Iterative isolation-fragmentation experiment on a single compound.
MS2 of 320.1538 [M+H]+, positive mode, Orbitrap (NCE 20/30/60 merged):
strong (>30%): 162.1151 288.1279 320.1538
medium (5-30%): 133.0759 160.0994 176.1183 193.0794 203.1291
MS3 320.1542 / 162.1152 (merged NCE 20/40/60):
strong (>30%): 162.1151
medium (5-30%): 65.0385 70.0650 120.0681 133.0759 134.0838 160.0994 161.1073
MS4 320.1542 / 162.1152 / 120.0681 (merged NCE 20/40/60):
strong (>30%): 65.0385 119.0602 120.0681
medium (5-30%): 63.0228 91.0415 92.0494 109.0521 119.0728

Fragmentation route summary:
C15H22N5OS+, minus C5H8N3OS gives C10H14N2+, minus C3H6 gives C7H8N2+
FORMULA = C15H21N5OS
SMILES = COC(C)c1nsc(NCc2ccnc(N3CCCC3)c2)n1
